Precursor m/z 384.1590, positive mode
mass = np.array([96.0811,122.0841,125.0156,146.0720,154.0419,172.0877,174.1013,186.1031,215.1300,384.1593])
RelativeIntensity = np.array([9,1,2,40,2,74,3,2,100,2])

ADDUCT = [M+H]+
NEUTRAL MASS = 383.1513
CANDIDATE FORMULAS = C20H22ClN5O (+1.1 ppm), C14H24ClF2N5O3 (-4.8 ppm), C15H19F6N5 (-7.2 ppm); 97 CHNOPSFCl formulas within 10 ppm
FORMULA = C20H22ClN5O
SMILES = O=C(CN1CCCC(c2nnc3ccccn23)C1)NCc1cccc(Cl)c1
INSTRUMENT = Bruker timsTOF Pro 2
COLLISION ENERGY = 40 eV
CCS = 192.7
